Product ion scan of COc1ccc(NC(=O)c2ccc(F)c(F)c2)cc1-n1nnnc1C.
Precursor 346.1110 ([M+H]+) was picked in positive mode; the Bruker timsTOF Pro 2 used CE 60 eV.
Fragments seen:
m/z  rel. int.
164.059  3
162.067  5
146.048  3
141.027  22
141.015  54
134.072  3
118.066  4
113.020  100
CCS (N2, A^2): 186.1
